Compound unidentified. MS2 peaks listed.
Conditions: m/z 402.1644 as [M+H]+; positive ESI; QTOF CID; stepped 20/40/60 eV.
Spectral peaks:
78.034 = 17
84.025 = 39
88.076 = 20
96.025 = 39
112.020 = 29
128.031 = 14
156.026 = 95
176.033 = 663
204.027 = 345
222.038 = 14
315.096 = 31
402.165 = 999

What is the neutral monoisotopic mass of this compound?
401.1562
Elemental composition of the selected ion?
C18H23F3N3O4+
What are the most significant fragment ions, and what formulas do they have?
315.096 C14H14F3N2O3+, 204.027 C8H5F3NO2+, 176.033 C7H5F3NO+
Give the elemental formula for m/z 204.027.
C8H5F3NO2+
What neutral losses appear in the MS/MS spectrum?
C4H9NO (morpholine) to 315.096
Write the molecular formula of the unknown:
C18H22F3N3O4
Sum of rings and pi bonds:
8
Q: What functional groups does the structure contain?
amide, pyridine, morpholine, pyrrolidine, trifluoromethyl
Structural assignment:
CC1CN(C(=O)c2ncccc2OCC(F)(F)F)CC1C(=O)N1CCOCC1
